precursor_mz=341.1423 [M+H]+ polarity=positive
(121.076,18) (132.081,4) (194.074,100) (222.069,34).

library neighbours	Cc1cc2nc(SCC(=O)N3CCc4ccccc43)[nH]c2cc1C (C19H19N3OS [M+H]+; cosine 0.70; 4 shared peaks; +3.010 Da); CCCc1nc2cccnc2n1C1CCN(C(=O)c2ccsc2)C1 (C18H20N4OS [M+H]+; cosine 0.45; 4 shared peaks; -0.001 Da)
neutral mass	340.1358
formula	C18H20N4OS
fragments	222.069 C10H12N3OS+; 194.074 C9H12N3S+; 132.081 C9H10N+
smiles	O=C(CSc1cc(N2CCCC2)ncn1)N1CCc2ccccc21
instrument	Orbitrap ID-X
collision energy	60% (normalized)
